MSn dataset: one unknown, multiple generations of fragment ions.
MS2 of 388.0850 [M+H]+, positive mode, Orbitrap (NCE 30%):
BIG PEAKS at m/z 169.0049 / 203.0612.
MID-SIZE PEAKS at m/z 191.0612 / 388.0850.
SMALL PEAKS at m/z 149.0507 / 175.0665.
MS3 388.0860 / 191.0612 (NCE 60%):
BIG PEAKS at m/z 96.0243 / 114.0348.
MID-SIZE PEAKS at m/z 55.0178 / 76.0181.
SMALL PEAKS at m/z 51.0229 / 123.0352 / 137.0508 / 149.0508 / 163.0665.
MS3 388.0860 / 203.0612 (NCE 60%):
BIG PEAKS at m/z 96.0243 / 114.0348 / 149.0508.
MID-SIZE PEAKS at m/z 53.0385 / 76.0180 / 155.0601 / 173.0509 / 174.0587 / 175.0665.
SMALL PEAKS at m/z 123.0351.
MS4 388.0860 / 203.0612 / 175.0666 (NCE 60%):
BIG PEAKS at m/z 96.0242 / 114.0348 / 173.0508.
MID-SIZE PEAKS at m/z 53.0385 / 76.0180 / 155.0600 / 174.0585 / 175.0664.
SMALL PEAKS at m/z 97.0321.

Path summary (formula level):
C19H16ClFN3O3+, minus C9H8ClNO2 gives C10H8FN2O+
C19H16ClFN3O3+, minus C8H8ClNO2 gives C11H8FN2O+, minus CO gives C10H8FN2+
formula	C19H15ClFN3O3
smiles	COc1ccc(Cl)cc1C(=O)N1CCc2nc3ccc(F)cn3c(=O)c2C1
